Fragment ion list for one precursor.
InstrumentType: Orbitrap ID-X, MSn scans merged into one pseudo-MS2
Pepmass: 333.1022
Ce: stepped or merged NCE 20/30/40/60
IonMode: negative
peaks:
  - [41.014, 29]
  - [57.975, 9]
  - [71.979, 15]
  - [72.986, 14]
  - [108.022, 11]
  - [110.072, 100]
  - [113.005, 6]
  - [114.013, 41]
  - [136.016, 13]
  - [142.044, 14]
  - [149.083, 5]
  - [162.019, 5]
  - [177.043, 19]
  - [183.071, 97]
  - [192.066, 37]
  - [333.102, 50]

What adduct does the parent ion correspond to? [M-H]-
Based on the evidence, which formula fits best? C15H18N4O3S
Structure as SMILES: COc1ccc(C(=O)N2CCN(c3nnc(C)s3)CC2)c(O)c1
State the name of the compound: 5-methoxy-2-[4-(5-methyl-1,3,4-thiadiazol-2-yl)piperazine-1-carbonyl]phenol
